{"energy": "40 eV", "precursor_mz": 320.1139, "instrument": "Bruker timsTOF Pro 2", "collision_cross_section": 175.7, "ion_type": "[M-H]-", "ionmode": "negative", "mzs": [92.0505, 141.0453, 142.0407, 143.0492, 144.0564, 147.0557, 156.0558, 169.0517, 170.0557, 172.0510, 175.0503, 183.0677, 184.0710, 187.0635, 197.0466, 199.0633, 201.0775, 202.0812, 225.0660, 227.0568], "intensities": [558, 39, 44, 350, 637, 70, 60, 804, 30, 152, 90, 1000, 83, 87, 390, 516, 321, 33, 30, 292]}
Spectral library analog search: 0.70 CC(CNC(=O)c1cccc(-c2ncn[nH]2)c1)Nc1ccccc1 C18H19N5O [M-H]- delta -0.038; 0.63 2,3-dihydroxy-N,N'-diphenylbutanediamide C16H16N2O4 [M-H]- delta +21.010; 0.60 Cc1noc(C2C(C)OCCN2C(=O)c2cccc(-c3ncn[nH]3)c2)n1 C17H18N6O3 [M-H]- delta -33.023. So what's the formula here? C17H15N5O2. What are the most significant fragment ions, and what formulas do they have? 199.0633 C10H7N4O-; 183.0677 C10H7N4-; 169.0517 C9H5N4-; 144.0564 C8H6N3-; 92.0505 C6H6N-. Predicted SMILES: O=C(CNC(=O)c1cccc(-c2ncn[nH]2)c1)Nc1ccccc1.
